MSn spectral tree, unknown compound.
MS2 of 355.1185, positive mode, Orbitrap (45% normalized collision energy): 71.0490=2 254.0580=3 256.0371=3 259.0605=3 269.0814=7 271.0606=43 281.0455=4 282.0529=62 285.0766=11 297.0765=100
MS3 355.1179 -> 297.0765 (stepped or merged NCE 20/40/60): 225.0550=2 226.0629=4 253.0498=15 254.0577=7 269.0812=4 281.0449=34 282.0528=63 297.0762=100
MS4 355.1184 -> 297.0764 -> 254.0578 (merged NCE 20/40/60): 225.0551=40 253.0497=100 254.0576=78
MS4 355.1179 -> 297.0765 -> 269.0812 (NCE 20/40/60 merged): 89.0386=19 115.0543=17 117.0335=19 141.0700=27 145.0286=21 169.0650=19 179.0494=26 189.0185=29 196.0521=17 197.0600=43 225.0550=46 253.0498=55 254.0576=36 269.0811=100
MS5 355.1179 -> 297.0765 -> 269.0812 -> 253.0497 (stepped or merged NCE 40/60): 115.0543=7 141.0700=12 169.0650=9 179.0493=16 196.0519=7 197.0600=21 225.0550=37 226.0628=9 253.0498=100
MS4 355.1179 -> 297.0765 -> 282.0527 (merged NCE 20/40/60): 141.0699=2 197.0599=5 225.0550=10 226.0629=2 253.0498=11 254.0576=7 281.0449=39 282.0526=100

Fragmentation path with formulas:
C20H19O6+ -(C3H6O)-> C17H13O5+ -(C2H3O)-> C15H10O4+
C20H19O6+ -(C3H6O)-> C17H13O5+ -(CO)-> C16H13O4+ -(CH4)-> C15H9O4+
C20H19O6+ -(C3H6O)-> C17H13O5+ -(CH3)-> C16H10O5+
Question: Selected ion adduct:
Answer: [M+H]+
Question: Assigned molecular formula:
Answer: C20H18O6
Question: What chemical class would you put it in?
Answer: 1-benzopyrans
Question: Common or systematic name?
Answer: Chaetoxanthone B
Question: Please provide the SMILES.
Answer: COc1cccc2oc3cc4c(c(O)c3c(=O)c12)C1CCCC(C)(O4)O1
